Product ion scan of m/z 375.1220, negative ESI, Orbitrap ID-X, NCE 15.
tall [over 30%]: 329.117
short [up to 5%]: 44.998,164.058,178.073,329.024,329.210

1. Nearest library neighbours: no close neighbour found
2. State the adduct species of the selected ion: [M+HCOO]-
3. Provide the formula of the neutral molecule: C15H15FN6O2
4. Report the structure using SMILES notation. CCn1nnc2c(=O)n(CC(=O)NCc3ccc(F)cc3)cnc21
